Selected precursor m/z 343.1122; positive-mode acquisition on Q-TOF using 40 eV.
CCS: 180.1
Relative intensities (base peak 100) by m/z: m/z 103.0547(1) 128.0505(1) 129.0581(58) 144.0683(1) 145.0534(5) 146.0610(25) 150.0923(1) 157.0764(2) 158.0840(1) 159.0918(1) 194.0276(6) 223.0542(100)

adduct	[M+H]+
formula	C18H18N2O3S
groups	alcohol, sulfonamide, benzene ring, pyridine
smiles	CN(C(CO)c1ccccc1)S(=O)(=O)c1cccc2cnccc12
